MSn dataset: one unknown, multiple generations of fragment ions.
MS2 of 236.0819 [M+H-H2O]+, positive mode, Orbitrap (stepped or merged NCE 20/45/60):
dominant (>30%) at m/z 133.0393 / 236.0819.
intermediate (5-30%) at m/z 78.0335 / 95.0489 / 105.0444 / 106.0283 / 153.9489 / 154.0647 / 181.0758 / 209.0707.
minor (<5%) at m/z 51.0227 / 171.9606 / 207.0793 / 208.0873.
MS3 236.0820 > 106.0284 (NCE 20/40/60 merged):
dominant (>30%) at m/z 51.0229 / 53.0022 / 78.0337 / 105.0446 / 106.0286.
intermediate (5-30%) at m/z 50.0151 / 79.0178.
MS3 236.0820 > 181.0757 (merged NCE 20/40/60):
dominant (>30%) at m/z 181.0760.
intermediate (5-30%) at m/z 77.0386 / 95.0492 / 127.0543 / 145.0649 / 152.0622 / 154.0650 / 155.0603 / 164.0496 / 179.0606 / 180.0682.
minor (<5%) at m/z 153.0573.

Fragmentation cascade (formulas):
C14H10N3O+ -(C2HNO)-> C12H9N2+
FORMULA: C14H11N3O2
SMILES: O=C(O)c1c[nH]cc1-c1cnn(-c2ccccc2)c1
